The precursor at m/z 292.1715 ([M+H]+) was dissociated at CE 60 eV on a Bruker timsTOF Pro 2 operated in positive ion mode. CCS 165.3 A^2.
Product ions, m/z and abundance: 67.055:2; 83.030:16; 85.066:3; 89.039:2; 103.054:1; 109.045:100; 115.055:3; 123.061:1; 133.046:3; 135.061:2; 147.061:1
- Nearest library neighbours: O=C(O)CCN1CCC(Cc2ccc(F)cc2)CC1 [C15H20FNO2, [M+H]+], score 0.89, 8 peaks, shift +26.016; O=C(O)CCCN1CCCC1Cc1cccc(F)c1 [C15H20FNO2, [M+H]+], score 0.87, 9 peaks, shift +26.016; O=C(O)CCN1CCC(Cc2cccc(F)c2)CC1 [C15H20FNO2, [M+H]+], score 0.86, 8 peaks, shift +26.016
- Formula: C17H22FNO2
- Identity: N-{1-[(3-fluorophenyl)methyl]cyclobutyl}oxane-4-carboxamide
- Connectivity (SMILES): O=C(NC1(Cc2cccc(F)c2)CCC1)C1CCOCC1
